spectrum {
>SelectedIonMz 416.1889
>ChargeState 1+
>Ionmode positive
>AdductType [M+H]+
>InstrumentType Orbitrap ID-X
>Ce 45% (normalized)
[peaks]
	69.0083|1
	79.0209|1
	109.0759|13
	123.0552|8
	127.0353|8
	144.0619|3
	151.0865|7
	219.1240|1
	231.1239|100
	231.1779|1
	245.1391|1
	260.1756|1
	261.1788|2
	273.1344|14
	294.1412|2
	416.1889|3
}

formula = C21H23F2N5O2
smiles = Cc1nn(-c2nc(=O)c(C)c(C)[nH]2)c(C)c1CCC(=O)NCc1c(F)cccc1F
